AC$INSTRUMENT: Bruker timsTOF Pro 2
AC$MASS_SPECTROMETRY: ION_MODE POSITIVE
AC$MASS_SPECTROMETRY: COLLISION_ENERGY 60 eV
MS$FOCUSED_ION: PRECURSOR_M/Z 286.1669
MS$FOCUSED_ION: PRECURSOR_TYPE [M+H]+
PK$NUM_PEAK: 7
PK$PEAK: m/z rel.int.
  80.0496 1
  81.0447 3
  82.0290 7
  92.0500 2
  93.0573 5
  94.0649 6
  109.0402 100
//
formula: C15H19N5O
precursor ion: C15H20N5O+
smiles: Cn1cc(C(=O)N2CCN(Cc3cccnc3)CC2)cn1
